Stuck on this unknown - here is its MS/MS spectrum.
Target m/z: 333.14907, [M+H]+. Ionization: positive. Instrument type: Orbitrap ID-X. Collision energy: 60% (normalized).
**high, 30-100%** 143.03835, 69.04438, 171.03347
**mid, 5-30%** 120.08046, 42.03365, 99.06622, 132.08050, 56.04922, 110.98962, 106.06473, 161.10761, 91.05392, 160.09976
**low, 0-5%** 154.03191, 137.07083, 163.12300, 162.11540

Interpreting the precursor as [M+H]+ gives M = 333.14907 - 1.0073, i.e. 332.1418 Da.
Even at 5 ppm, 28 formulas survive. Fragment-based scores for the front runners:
C15H20N6OS -0.4 ppm, 100%
C14H22ClFN4O2 +0.8 ppm, 96%
C13H22FN4O3P +1.3 ppm, 96%
C12H21FN6O2S -3.9 ppm, 100%
Fragment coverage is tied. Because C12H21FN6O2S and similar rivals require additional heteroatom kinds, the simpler C15H20N6OS is chosen (-0.4 ppm; RDBE 9).
Assigned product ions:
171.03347 C5H7N4OS+, loss of C10H14N2
143.03835 C4H7N4S+, loss of C11H14N2O
132.08050 C9H10N+, loss of C6H11N5OS
120.08046 C8H10N+, loss of C7H11N5OS
110.98962 C5H3OS+, loss of C10H18N6
106.06473 C7H8N+, loss of C8H13N5OS
99.06622 C3H7N4+, loss of C12H14N2OS
56.04922 C3H6N+, loss of C12H15N5OS
42.03365 C2H4N+, loss of C13H17N5OS
Structural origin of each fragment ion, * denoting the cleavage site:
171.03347 *C(=O)CSc1nnc(C)n1N
143.03835 *CSc1nnc(C)n1N
99.06622 *c1nnc(C)n1N
These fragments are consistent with 2-[(4-amino-5-methyl-4H-1,2,4-triazol-3-yl)sulfanyl]-1-(4-phenylpiperazin-1-yl)ethanone, C15H20N6OS (Cc1nnc(SCC(=O)N2CCN(c3ccccc3)CC2)n1N).
